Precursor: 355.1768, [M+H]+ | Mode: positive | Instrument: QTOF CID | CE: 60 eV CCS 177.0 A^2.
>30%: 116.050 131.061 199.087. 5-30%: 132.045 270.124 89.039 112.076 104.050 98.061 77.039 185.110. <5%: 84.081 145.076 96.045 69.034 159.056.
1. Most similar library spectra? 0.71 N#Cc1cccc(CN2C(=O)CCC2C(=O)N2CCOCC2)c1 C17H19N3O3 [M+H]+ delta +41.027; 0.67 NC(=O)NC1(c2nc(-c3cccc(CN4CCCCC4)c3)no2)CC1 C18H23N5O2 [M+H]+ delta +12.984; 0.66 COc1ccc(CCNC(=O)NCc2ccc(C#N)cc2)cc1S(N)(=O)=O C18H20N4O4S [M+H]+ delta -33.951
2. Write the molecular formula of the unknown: C19H22N4O3
3. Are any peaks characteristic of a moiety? 84.081 = tetrahydropyridinium (piperidine type); 77.039 = phenyl
4. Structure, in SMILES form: CC1(c2nc(-c3cccc(CN4CCCC4=O)c3)no2)CCC(=O)NC1
